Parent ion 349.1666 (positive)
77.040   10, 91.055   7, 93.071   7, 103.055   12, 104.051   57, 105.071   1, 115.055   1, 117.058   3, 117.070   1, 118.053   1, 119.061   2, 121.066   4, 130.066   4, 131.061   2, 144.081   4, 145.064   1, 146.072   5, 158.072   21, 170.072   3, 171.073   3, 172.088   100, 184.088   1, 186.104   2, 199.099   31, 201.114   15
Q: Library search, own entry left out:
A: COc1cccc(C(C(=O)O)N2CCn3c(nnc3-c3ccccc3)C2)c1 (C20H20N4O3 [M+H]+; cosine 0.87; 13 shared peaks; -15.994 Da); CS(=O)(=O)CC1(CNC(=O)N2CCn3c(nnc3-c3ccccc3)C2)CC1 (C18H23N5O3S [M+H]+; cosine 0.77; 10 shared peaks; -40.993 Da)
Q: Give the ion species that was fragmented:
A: [M+H]+
Q: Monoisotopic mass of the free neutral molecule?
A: 348.1586
Q: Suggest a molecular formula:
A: C20H20N4O2
Q: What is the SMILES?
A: Cc1ccccc1C(C(=O)O)N1CCn2c(nnc2-c2ccccc2)C1
Q: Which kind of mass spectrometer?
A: Bruker timsTOF Pro 2
Q: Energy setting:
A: 60 eV
Q: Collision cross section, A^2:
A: 184.5
